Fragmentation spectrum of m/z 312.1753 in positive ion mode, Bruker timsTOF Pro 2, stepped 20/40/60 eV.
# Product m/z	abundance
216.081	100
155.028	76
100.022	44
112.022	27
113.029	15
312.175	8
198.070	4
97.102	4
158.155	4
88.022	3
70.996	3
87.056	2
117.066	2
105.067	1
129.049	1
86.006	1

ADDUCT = [M+H]+
FORMULA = C15H25N3O2S
FRAGMENTS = 216.081 C8H14N3O2S+; 155.028 C6H7N2OS+; 113.029 C5H7NS+; 112.022 C5H6NS+; 100.022 C4H6NS+
SMILES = Cc1ncc(CNC(=O)NCCOC2CCCCC2C)s1
